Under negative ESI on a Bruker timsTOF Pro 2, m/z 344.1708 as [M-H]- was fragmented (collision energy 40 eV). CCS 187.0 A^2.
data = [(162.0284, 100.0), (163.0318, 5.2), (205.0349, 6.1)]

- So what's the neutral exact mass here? 345.1776
- Which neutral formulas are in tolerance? C15H22F3N5O (+1.2 ppm), C16H27NO7 (-2.0 ppm), C17H25F2NO4 (+8.4 ppm); 39 CHNOPSFCl formulas within 10 ppm
- State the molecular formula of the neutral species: C15H22F3N5O
- Unsaturation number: 6
- Proposed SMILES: CC(NC(=O)N1CCC(C2CCCC2)C1)c1nnc(C(F)(F)F)[nH]1
